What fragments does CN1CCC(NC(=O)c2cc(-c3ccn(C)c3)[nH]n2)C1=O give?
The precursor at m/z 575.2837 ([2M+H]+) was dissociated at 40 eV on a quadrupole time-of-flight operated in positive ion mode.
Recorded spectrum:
288.1437 100 C14H18N5O2+
270.1361 52 C14H16N5O+
174.0695 21
98.0620 18 C5H8NO+
242.1420 18 C13H16N5+
